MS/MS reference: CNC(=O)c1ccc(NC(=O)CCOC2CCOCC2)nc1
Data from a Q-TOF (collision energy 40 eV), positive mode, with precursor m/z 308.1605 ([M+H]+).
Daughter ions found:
strong (>30%): 152.083 [C7H10N3O+] 121.040 [C6H5N2O+]
medium (5-30%): 164.083 [C8H10N3O+] 188.083 [C10H10N3O+] 206.093 [C10H12N3O2+] 135.056 [C7H7N2O+] 178.062 [C8H8N3O2+] 67.055 [C5H7+]
weak (<5%): 95.061 [C5H7N2+] 176.082 [C9H10N3O+] 85.065 [C5H9O+] 153.067 78.034 [C5H4N+] 123.055 [C6H7N2O+] 224.104 [C10H14N3O3+]
CCS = 174.6
